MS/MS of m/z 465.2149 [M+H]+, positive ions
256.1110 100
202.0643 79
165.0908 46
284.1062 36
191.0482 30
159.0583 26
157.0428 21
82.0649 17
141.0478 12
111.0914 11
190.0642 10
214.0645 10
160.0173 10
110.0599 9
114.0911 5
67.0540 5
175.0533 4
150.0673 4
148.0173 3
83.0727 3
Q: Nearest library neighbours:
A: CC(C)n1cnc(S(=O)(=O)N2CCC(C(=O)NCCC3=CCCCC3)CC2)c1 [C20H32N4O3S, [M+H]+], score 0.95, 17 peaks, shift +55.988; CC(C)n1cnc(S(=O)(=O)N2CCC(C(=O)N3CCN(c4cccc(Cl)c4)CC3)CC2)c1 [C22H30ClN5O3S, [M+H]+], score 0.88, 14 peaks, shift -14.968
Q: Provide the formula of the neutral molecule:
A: C22H32N4O5S
Q: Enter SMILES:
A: COc1ccc(CCNC(=O)C2CCN(S(=O)(=O)c3cn(C(C)C)cn3)CC2)cc1OC
Q: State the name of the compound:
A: N-[2-(3,4-DIMETHOXYPHENYL)ETHYL]-1-{[1-(PROPAN-2-YL)-1H-IMIDAZOL-4-YL]SULFONYL}PIPERIDINE-4-CARBOXAMIDE
Q: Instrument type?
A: Orbitrap ID-X
Q: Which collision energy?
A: NCE 45%
